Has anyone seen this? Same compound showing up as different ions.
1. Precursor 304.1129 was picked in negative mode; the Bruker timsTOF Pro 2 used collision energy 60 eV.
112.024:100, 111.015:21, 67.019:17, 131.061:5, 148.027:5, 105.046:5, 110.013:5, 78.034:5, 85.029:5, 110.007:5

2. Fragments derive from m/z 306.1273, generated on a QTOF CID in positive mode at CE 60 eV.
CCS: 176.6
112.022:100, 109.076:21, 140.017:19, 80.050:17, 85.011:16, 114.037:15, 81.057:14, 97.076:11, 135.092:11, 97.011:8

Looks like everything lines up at 305.1202 from 304.1129 as [M-H]-, 305.1200 from 306.1273 as [M+H]+ neutral.
Question: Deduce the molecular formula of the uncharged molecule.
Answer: C15H19N3O2S
Question: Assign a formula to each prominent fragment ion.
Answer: from the [M-H]- precursor, 131.061 C8H7N2-, 112.024 C5H6NS-, 111.015 C5H5NS-, 105.046 C6H5N2-, 67.019 C4H3O-
Question: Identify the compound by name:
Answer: (2S,3S)-2-(1,5-dimethyl-1H-pyrazol-4-yl)-N-(4-methylthiophen-3-yl)oxolane-3-carboxamide
Question: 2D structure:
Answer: Cc1cscc1NC(=O)C1CCOC1c1cnn(C)c1C
